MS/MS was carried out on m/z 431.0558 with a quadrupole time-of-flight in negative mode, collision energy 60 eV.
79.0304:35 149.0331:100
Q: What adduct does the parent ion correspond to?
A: [M+Cl]-
Q: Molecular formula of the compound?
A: C17H15F3N4O2S
Q: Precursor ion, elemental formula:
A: C17H15ClF3N4O2S-
Q: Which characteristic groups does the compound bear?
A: nitrile, sulfonamide, benzene ring, pyrazole, trifluoromethyl
Q: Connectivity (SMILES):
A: Cn1nc(C(F)(F)F)cc1S(=O)(=O)N1CC=C(c2ccc(C#N)cc2)CC1
